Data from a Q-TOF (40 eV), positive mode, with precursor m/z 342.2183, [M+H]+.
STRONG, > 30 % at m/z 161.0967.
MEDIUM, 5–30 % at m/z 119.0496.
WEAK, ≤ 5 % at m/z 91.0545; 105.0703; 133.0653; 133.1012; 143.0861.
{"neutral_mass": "341.2103", "formula": "C20H27N3O2", "diagnostic_ions": "91.0545 = benzyl/tropylium", "rdbe": "9", "smiles": "CCn1ccnc1C1OCCC1NCc1ccc2c(c1)CC(C)(C)O2"}
